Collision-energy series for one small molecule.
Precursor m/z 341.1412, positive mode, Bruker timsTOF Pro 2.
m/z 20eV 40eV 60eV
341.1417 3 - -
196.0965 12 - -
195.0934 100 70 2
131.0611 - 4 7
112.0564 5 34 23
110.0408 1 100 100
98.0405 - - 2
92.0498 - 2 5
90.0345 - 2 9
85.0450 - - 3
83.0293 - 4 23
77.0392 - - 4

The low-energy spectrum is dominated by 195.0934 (C10H12FN2O+), the high-energy spectrum by 110.0408 (C6H5FN+).
{"adduct": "[M+H]+", "formula": "C18H17FN4O2", "smiles": "Fc1cncc(CN2CCOCC2c2nc(-c3ccccc3)no2)c1"}
